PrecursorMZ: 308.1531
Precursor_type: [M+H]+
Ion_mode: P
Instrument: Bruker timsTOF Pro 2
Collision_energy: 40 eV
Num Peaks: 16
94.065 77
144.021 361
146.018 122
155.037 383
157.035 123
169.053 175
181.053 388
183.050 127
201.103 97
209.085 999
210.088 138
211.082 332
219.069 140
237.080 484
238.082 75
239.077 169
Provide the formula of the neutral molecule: C16H22ClN3O. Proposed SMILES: C1CCC(C(=O)NCC2CC2)CN1c1nccc(C)c1Cl.
